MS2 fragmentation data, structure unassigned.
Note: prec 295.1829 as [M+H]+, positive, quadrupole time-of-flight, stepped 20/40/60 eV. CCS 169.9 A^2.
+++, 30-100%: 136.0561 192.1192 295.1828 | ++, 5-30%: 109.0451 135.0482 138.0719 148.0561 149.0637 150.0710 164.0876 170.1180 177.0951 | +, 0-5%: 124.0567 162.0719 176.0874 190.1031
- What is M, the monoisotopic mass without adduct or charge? 294.1744
- Which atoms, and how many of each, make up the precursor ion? C16H24FN2O2+
- Any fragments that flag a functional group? 109.0451 = fluorobenzyl
- Provide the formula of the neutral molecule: C16H23FN2O2
- Any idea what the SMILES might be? CCOCC(=O)NC1CCCN(c2ccc(F)cc2C)C1
